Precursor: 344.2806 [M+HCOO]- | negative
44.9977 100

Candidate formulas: C18H37NO2 (-0.1 ppm). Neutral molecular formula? C18H37NO2. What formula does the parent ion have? C19H38NO4-. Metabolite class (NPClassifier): Fatty acids > Fatty amides > N-acyl ethanolamines (endocannabinoids). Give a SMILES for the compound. CCCCCCCCCCCCCCCC(=O)NCCO. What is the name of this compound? Palmitoylethanolamide. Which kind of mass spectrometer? Orbitrap ID-X. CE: NCE 15.
